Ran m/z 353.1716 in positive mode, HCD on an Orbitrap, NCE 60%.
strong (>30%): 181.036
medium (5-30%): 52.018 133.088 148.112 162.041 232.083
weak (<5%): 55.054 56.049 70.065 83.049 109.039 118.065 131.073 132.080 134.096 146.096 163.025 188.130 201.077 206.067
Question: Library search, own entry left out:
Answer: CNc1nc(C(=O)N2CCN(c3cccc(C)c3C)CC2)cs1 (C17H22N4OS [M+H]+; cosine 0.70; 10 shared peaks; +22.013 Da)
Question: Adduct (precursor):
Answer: [M+H]+
Question: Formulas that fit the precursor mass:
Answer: C10H24N8O4S (+0.6 ppm), C18H20N6O2 (-1.3 ppm), C20H23F3O2 (-2.0 ppm), C13H23F3N6S (-3.9 ppm), C26H21F (+4.5 ppm); 31 CHNOPSFCl formulas within 5 ppm
Question: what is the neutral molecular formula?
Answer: C18H20N6O2
Question: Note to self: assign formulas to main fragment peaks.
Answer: 232.083 C10H10N5O2+; 162.041 C6H4N5O+; 148.112 C10H14N+; 133.088 C9H11N+; 52.018 C3H2N+
Question: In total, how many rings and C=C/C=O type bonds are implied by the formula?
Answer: 12
Question: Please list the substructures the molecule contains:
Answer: amide; aniline nitrogen; benzene ring; piperazine; pyrazole; pyrimidine
Question: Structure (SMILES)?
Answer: Cc1cccc(N2CCN(C(=O)c3[nH]nc4c(=O)[nH]cnc34)CC2)c1C
